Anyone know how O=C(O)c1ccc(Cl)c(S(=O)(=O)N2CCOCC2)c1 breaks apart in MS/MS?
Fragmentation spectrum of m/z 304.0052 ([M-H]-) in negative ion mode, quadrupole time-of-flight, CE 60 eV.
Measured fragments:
s [above 30% of base peak]: 63.9623, 64.9700 | m [5-30%]: 150.0245 | w [below 5%]: 150.0202
CCS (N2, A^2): 165.1
